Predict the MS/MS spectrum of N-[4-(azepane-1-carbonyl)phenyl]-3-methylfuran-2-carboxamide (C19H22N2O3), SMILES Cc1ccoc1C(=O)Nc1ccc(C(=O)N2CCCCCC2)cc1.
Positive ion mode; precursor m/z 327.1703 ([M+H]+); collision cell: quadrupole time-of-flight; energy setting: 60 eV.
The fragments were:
mass: 81.0337 93.0337 109.0287 120.0443 121.0287
height: 3 5 100 2 14
assignment: [C5H5O+] [C6H5O+] [C6H5O2+] [C7H6NO+] -
CCS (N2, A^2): 186.2
